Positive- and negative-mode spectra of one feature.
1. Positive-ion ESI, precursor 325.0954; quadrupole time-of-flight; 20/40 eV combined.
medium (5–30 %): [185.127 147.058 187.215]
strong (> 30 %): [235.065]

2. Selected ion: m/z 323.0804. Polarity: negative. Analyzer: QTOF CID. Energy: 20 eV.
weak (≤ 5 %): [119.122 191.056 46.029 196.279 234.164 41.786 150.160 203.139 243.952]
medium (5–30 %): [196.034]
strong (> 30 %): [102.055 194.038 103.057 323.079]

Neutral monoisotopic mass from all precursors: 324.0881 from 325.0954 as [M+H]+; 324.0877 from 323.0804 as [M-H]-.
Formula: C15H17ClN2O4
Fragments: from the [M-H]- precursor, 103.057 C8H7-
Smiles: CN(CCC(=O)O)C(=O)C1CCN(c2cccc(Cl)c2)C1=O
Name: 3-{1-[1-(3-chlorophenyl)-2-oxopyrrolidin-3-yl]-N-methylformamido}propanoic acid
